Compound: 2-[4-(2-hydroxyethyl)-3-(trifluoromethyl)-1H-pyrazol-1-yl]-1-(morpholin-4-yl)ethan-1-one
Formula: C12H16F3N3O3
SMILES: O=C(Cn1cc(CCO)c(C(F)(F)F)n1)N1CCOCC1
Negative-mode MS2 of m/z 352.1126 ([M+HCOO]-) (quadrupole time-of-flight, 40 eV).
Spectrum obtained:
(123.036, 24%)
(123.056, 7%) C6H7N2O-
(143.042, 79%) C6H5F2N2-
(163.051, 52%) C8H7N2O2-
(193.060, 100%) C7H8F3N2O-
(237.047, 10%) C11H7F2N2O2-
(237.051, 11%)
Collision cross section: 169.3
